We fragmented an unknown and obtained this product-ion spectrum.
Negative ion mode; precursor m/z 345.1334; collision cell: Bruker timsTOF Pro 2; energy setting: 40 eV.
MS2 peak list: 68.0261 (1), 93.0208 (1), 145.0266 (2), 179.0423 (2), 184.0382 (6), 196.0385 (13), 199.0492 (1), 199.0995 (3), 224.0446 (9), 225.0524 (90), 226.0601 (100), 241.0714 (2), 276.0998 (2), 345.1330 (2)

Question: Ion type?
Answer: [M-H]-
Question: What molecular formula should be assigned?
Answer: C18H17F3N4
Question: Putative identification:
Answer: [(2-methylphenyl)methyl][(4H-1,2,4-triazol-3-yl)[3-(trifluoromethyl)phenyl]methyl]amine
Question: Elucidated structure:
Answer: FC(F)(F)c1cccc(C(NCc2ccccc2C)c2nnc[nH]2)c1
